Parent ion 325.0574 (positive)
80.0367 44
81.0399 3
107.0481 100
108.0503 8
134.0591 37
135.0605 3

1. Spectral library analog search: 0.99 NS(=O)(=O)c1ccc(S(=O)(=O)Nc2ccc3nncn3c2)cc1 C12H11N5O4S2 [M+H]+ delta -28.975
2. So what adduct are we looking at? [M+H]+
3. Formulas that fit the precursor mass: C8H13F5N4S2 (-0.2 ppm), C13H10F2N4O2S (+2.7 ppm), C12H12ClF3N2O3 (+3.9 ppm); 98 CHNOPSFCl formulas within 10 ppm
4. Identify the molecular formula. C13H10F2N4O2S
5. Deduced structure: Cc1cc(F)c(S(=O)(=O)Nc2ccc3nncn3c2)cc1F
6. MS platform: Bruker timsTOF Pro 2
7. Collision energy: 60 eV
8. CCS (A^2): 171.6
